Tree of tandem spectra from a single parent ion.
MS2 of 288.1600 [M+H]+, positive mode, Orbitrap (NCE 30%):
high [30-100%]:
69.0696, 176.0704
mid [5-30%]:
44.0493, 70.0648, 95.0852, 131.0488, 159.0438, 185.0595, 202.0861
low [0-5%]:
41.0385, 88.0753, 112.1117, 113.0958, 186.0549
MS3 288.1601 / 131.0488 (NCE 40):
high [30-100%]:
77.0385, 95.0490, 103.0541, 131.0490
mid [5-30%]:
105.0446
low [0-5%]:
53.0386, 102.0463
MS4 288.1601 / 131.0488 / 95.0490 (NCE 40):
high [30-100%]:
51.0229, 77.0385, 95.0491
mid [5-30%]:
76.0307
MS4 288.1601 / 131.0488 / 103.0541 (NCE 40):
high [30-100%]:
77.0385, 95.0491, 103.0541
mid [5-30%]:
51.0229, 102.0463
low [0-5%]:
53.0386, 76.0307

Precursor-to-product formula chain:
C17H22NO3+, minus C8H15NO2 gives C9H7O+, minus C3 gives C6H7O+
C17H22NO3+, minus C8H15NO2 gives C9H7O+, minus CO gives C8H7+
Question: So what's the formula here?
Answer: C17H21NO3
Question: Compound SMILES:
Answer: C(=O)(Cc1coc2ccccc12)NC1CC(C)OC(C)C1
